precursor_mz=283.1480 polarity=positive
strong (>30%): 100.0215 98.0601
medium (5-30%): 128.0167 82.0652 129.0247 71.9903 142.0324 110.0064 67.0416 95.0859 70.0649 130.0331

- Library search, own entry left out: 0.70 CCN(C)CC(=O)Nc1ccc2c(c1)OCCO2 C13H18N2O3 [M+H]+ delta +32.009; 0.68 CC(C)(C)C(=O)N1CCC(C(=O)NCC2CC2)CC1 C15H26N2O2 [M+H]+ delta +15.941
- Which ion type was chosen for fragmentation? [M+H]+
- Mass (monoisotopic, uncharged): 282.1402
- Formula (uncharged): C14H22N2O2S
- Name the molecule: 2-[(4,5-dimethyl-1,3-oxazol-2-yl)sulfanyl]-N-(4-methylcyclohexyl)acetamide
- Please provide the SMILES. Cc1nc(SCC(=O)NC2CCC(C)CC2)oc1C
- Instrument: Bruker timsTOF Pro 2
- Collision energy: 60 eV
- CCS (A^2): 171.4
